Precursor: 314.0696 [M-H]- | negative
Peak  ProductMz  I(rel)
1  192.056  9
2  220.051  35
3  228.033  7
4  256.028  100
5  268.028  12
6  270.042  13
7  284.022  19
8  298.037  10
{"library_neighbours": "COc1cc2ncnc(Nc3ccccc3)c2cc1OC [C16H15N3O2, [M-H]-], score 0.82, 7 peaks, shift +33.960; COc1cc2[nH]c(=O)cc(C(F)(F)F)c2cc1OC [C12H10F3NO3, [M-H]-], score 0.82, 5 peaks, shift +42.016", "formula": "C16H14ClN3O2", "name": "Tyrphostin", "smiles": "COc1cc2ncnc(Nc3cccc(Cl)c3)c2cc1OC", "instrument": "Orbitrap ID-X", "collision_energy": "NCE 60%"}
